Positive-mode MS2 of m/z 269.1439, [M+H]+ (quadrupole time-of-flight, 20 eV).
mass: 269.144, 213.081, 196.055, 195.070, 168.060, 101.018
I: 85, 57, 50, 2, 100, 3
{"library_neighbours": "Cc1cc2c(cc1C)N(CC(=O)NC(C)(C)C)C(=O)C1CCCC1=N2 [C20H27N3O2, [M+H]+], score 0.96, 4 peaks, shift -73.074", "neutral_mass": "268.1358", "formula": "C12H20N4OS", "precursor_ion": "C12H21N4OS+", "fragments": "213.081 C8H13N4OS+, 196.055 C8H10N3OS+, 168.060 C7H10N3S+", "smiles": "n1sc(NC(C)C(=O)NC(C)(C)C)nc1C1CC1"}
